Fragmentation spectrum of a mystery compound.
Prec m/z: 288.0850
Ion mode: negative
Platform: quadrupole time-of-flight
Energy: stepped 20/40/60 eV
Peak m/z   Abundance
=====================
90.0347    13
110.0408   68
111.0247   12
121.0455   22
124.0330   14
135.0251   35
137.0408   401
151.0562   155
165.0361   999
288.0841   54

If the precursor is [M-H]-, then M = 288.0850 + 1.0073 = 289.0923 Da.
Accurate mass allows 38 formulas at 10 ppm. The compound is C16H13F2NO2 (+2.9 ppm, 10 rings plus double bonds).
So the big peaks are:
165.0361 C9H6FO2-, loss of C7H6FN
151.0562 C9H8FO-, loss of C7H4FNO
137.0408 C8H6FO-, loss of C8H6FNO
135.0251 C8H4FO-, loss of C8H8FNO
110.0408 C6H5FN-, loss of C10H7FO2
Interpreted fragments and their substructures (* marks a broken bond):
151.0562 *C1COc2ccc(F)cc2C1
137.0408 *COc1ccc(F)cc1C*
135.0251 *COc1ccc(F)cc1C*
110.0408 *Nc1cccc(F)c1
Candidate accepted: O=C(Nc1cccc(F)c1)C1COc2ccc(F)cc2C1, C16H13F2NO2.
